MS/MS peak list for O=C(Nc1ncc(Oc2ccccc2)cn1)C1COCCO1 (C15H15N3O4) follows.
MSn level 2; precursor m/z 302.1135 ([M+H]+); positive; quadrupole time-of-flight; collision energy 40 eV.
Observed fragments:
87.045 16
146.061 8
171.055 9
187.074 5
188.083 100
200.082 6
212.082 15
214.062 6
228.078 49
230.093 20
240.078 12
CCS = 171.9
